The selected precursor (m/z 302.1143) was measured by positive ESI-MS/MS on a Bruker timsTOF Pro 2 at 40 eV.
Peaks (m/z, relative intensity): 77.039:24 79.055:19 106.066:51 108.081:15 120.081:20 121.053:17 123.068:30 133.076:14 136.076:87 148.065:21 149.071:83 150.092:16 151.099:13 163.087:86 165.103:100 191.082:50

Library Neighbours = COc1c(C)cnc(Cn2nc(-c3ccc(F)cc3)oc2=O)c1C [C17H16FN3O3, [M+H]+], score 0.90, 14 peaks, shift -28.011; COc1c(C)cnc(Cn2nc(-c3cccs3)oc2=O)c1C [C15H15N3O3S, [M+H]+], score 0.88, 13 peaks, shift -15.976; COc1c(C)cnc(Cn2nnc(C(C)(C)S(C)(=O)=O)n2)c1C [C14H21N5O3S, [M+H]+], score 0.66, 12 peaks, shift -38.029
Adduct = [M+H]+
Neutral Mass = 301.1063
Formula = C15H15N3O4
Fragments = 136.076 C8H10NO+, 123.068 C7H9NO+, 121.053 C7H7NO+, 120.081 C8H10N+, 106.066 C7H8N+
Smiles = COc1c(C)cnc(Cn2nc(-c3ccco3)oc2=O)c1C
